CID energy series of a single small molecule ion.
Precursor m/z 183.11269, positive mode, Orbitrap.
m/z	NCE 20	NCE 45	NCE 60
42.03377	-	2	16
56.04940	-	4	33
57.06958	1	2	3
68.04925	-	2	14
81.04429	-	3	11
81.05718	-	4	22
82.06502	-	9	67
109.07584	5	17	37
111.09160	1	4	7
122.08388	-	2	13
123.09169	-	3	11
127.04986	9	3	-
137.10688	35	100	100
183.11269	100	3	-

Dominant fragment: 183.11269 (C9H15N2O2+) at low energy, 137.10688 (C8H13N2+) at high energy.
Adduct	[M+H]+
Fragments	137.10688 C8H13N2+; 123.09169 C7H11N2+; 122.08388 C7H10N2+; 109.07584 C6H9N2+
Formula	C9H14N2O2
Smiles	Cc1nn(C)c(C)c1C(C)C(=O)O
